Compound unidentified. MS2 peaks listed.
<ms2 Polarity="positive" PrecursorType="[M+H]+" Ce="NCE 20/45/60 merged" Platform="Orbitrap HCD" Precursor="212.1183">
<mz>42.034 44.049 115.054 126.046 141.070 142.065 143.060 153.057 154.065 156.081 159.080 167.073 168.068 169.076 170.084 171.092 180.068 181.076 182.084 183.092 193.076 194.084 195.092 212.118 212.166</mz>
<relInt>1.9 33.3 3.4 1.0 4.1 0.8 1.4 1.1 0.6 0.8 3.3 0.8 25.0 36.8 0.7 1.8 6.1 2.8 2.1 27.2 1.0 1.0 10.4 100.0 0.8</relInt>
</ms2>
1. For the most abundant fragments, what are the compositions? 195.092 C13H11N2+, 183.092 C12H11N2+, 169.076 C11H9N2+, 168.068 C11H8N2+, 44.049 C2H6N+
2. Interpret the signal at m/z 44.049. C2H6N+
3. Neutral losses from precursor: H3N (ammonia) to 195.092
4. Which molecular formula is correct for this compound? C13H13N3
5. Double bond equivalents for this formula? 9
6. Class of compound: Organoheterocyclic compounds > Benzazepines
7. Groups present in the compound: secondary amine, benzene ring, piperidine
8. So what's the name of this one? Varenicline
9. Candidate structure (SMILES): c1cnc2cc3c(cc2n1)C1CNCC3C1
